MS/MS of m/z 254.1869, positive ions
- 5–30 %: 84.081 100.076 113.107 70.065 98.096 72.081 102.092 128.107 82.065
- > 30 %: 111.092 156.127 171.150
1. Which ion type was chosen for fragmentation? [M+H]+
2. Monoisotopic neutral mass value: 253.1790
3. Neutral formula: C13H23N3O2
4. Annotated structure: Cc1cc(CN2CCN(CC(C)O)C(C)C2)no1
5. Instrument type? Bruker timsTOF Pro 2
6. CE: 40 eV
7. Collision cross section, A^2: 159.2
